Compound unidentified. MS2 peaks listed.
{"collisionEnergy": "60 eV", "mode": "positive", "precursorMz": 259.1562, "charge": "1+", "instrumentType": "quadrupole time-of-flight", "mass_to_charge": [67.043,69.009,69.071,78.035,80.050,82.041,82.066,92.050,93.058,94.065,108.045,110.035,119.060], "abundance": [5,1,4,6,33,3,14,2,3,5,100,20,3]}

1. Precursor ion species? [M+H]+
2. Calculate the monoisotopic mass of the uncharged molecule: 258.1481
3. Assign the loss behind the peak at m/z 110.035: C10H15N
4. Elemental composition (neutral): C14H18N4O
5. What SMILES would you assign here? n1(C(C)C2CC2)cc(NC(=O)c2cccn2C)cn1
